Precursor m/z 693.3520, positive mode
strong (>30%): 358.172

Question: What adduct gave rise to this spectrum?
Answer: [2M+Na]+
Question: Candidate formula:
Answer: C18H23F2N3O
Question: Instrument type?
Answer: Bruker timsTOF Pro 2
Question: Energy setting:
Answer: 40 eV
Question: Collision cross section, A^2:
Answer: 249.7
